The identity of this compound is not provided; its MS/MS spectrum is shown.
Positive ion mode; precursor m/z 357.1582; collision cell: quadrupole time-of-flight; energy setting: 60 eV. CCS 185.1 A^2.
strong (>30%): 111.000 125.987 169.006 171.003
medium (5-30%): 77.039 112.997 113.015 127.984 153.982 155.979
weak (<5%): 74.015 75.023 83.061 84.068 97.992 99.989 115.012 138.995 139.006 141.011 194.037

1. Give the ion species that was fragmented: [M+H]+
2. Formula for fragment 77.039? C6H5+
3. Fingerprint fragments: 77.039 = phenyl
4. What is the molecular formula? C17H25ClN2O4
5. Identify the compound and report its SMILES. COCC(COC)N1CCN(C(=O)c2cc(Cl)ccc2OC)CC1
